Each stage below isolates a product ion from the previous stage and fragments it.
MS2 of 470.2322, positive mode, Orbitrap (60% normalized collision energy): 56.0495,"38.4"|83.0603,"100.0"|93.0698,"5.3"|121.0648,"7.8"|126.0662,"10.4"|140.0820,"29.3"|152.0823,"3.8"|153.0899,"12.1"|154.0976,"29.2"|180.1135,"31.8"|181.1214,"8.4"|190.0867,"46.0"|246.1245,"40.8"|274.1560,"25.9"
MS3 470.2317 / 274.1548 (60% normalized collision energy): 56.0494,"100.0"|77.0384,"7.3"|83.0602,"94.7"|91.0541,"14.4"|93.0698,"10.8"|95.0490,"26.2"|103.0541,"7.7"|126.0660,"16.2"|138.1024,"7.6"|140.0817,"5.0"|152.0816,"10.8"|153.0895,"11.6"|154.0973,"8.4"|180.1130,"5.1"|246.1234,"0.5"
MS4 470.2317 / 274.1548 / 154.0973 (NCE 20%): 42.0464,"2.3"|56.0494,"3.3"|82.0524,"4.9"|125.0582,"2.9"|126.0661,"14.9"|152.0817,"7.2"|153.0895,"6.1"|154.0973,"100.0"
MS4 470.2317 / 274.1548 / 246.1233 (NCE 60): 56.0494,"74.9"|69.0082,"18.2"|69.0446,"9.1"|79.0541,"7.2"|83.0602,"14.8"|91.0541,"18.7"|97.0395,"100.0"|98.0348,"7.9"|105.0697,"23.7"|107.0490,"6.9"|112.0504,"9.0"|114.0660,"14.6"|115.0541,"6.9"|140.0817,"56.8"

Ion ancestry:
C25H33ClN5O2+, minus C10H13ClN2 gives C15H20N3O2+, minus C8H8O gives C7H12N3O+
C25H33ClN5O2+, minus C10H13ClN2 gives C15H20N3O2+, minus C2H4 gives C13H16N3O2+
Question: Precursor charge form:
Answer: [M+H]+
Question: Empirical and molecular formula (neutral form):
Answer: C25H32ClN5O2
Question: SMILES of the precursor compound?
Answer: c1ccccc1OCCn1c(CC)nn(CCCN2CCN(c3cccc(Cl)c3)CC2)c1=O
Question: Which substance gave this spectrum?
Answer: nefazodone
